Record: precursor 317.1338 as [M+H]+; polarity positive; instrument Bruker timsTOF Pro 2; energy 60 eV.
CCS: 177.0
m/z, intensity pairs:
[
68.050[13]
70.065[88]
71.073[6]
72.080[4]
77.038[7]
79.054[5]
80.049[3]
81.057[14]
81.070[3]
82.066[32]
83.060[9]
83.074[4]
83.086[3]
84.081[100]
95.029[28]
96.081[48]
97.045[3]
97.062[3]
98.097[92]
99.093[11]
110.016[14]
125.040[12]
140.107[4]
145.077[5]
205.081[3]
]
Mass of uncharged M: 316.1257. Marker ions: 84.081 = tetrahydropyridinium (piperidine type). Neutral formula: C14H21FN2O3S. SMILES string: COc1cc(S(=O)(=O)N(C)C2CCCN(C)C2)ccc1F.
